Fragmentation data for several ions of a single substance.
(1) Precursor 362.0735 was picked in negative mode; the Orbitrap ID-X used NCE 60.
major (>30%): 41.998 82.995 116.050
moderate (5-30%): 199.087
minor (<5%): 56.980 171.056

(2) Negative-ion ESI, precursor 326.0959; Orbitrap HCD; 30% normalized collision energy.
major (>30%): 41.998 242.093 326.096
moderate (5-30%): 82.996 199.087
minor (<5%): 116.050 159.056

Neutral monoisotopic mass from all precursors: 327.1041 from 362.0735 as [M+Cl]-; 327.1032 from 326.0959 as [M-H]-.
Elemental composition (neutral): C17H17N3O2S
Major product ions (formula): from the [M-H]- precursor, 242.093 C13H12N3O2-; 199.087 C12H11N2O-; 116.050 C8H6N-; 82.996 C4H3S-; 41.998 CNO-
Tentative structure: c1(C(=O)NCCCNC(=O)c2cc3ccccc3[nH]2)cccs1
